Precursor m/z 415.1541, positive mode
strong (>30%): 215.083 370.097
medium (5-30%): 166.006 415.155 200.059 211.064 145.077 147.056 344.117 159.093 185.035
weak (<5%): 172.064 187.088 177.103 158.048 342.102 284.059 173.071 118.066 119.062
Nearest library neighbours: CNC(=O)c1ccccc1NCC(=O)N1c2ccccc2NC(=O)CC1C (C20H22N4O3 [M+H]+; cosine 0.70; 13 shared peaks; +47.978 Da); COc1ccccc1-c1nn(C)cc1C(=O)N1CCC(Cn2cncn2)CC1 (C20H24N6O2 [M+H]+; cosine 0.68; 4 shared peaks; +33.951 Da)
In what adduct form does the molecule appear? [M+H]+
MolecularFormula: C21H23ClN4O3
Formula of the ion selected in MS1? C21H24ClN4O3+
Deduced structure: CCNC(=O)c1ccc(Cl)cc1NCC(=O)N1c2ccccc2NC(=O)CC1C
Instrument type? Bruker timsTOF Pro 2
Collision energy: stepped 20/40/60 eV
Collision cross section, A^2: 195.3
